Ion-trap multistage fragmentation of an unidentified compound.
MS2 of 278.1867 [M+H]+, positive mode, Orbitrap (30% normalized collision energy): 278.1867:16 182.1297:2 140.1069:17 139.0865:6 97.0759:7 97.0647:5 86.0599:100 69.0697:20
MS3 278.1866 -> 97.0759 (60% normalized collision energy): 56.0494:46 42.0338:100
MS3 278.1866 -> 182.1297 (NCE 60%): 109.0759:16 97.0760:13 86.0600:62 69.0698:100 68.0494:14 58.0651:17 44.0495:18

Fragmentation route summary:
C15H24N3O2+ -(C10H15NO2)-> C5H9N2+
C15H24N3O2+ -(C6H8O)-> C9H16N3O+
{"formula": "C15H23N3O2", "smiles": "C1CCCC1C(=O)N1CCOCC1c1c(C)n[nH]c1C"}
